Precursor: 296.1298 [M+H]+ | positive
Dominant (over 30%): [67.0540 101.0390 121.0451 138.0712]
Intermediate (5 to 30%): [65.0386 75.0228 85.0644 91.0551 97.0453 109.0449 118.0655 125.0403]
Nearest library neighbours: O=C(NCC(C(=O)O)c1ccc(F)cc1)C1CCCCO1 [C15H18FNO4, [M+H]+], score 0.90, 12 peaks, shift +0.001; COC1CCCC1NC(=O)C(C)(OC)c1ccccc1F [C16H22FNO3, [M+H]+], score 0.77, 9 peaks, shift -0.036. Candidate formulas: C15H18FNO4 (+1.8 ppm), C11H17N7OS (+3.4 ppm), C12H22FNO4S (-9.6 ppm); 26 CHNOPSFCl formulas within 10 ppm. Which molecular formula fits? C15H18FNO4. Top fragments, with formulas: 138.0712 C8H9FN+, 121.0451 C8H6F+, 101.0390 C8H5+. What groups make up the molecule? carboxylic acid; amide; benzene ring; aryl fluoride. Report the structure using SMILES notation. O=C(NCC(C(=O)O)c1ccc(F)cc1)C1CCOCC1. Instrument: Bruker timsTOF Pro 2. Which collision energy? 60 eV. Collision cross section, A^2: 163.0.
